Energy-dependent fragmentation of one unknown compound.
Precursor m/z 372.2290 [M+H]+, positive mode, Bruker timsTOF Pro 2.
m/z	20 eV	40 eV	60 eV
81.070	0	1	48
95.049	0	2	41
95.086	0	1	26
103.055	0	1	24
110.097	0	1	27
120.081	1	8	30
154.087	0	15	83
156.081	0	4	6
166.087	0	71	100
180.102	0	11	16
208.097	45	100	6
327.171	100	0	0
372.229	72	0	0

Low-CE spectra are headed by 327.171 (C19H23N2O3+); high-CE spectra are headed by 166.087 (C9H12NO2+).
formula: C21H29N3O3
smiles: c1ccccc1C(CNC(=O)CCN1C(=O)C2CCCCC2C1=O)N(C)C
name: N-[2-(dimethylamino)-2-phenylethyl]-3-(1,3-dioxo-octahydro-1H-isoindol-2-yl)propanamide
